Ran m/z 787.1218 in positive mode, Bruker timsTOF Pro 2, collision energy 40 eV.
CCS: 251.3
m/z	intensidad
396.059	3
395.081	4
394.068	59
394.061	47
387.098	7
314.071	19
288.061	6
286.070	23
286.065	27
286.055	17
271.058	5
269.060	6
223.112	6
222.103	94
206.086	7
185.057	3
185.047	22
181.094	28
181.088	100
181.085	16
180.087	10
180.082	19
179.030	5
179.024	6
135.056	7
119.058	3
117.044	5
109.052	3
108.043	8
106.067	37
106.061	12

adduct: [2M+H]+
formula: C15H15N5O4S2
fragments: 314.071 C14H12N5O2S+; 106.067 C7H8N+
smiles: CS(=O)(=O)Cc1ccccc1NS(=O)(=O)c1cccc(-n2cnnn2)c1
